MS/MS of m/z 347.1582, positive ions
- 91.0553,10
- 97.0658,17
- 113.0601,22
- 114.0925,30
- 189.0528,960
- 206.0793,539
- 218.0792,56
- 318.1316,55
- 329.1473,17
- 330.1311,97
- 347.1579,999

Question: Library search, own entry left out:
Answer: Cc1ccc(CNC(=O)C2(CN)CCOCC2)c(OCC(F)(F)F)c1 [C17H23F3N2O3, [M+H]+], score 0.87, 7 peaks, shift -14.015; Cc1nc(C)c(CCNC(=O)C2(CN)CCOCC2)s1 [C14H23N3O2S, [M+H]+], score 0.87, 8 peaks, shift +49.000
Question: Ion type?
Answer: [M+H]+
Question: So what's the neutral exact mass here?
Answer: 346.1504
Question: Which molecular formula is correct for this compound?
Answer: C16H21F3N2O3
Question: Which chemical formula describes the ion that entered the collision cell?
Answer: C16H22F3N2O3+
Question: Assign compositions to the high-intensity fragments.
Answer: 330.1311 C16H19F3NO3+, 318.1316 C15H19F3NO3+, 218.0792 C10H11F3NO+, 206.0793 C9H11F3NO+, 189.0528 C9H8F3O+, 114.0925 C6H12NO+
Question: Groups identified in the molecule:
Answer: amide, primary amine, benzene ring, trifluoromethyl
Question: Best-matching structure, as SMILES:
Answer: NCC1(C(=O)NCc2ccccc2OCC(F)(F)F)CCOCC1
Question: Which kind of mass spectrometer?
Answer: Bruker timsTOF Pro 2
Question: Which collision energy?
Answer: 20 eV
Question: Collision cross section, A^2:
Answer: 175.8
